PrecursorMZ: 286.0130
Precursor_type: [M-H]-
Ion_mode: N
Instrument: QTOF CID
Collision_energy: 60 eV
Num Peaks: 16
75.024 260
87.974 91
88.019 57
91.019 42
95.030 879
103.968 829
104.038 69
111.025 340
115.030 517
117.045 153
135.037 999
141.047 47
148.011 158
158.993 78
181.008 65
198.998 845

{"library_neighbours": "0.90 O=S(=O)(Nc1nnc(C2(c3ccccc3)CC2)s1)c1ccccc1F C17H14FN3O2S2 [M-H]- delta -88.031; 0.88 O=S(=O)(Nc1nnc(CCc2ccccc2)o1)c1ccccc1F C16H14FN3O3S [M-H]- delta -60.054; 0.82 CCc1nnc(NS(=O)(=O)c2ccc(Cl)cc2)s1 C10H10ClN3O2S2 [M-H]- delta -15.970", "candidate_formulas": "C10H10FN3O2S2 (+1.5 ppm), C7H9ClF3N5S (-5.8 ppm), C7H14NO7PS (-9.0 ppm); 50 CHNOPSFCl formulas within 10 ppm", "formula": "C10H10FN3O2S2", "fragments": "158.993 C6H4FO2S-, 95.030 C6H4F-, 75.024 C6H3-", "smiles": "CCc1nnc(NS(=O)(=O)c2ccccc2F)s1"}
